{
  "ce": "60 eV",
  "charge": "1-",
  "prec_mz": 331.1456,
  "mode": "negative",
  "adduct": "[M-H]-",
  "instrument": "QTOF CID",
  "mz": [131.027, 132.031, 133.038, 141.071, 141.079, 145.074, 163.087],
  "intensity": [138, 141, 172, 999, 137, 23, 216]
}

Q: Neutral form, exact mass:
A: 332.1525
Q: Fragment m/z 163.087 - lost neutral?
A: C12H8O
Q: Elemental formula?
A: C21H20N2O2
Q: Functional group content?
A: amide; benzene ring
Q: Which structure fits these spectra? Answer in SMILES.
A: CN(C)C(=O)c1ccc(NC(=O)Cc2cccc3ccccc23)cc1
